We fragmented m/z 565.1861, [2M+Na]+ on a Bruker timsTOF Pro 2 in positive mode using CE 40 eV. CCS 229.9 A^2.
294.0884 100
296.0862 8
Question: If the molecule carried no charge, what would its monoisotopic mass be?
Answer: 271.0991
Question: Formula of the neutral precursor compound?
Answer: C11H17N3O3S
Question: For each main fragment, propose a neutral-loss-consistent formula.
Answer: 294.0884 C11H17N3NaO3S+
